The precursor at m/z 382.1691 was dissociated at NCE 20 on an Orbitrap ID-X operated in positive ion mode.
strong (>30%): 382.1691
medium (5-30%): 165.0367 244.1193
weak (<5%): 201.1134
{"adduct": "[M+H]+", "formula": "C20H23N5OS", "name": "N-(1-{[1,2,4]TRIAZOLO[4,3-A]PYRIDIN-3-YL}PIPERIDIN-4-YL)-4,5,6,7-TETRAHYDRO-1-BENZOTHIOPHENE-2-CARBOXAMIDE", "smiles": "O=C(NC1CCN(c2nnc3ccccn23)CC1)c1cc2c(s1)CCCC2"}
